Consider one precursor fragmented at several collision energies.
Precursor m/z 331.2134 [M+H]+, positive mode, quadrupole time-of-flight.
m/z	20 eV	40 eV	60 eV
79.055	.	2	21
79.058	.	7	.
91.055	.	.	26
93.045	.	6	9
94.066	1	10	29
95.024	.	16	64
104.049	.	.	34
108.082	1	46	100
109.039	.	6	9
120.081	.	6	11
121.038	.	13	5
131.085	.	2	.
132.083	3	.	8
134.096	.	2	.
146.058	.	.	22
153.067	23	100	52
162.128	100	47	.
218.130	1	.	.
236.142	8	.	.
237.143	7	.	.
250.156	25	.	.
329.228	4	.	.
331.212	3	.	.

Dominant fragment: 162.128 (C11H16N+) at low energy, 108.082 (C7H10N+) at high energy.
List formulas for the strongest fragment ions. 250.156 C13H20N3O2+, 162.128 C11H16N+, 153.067 C7H9N2O2+, 121.038 C6H5N2O+, 120.081 C8H10N+, 108.082 C7H10N+, 104.049 C7H6N+, 95.024 C4H3N2O+. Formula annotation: C18H26N4O2. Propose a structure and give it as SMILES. COCCn1ccc(C(=O)N2CCCCCC2c2cccn2C)n1.
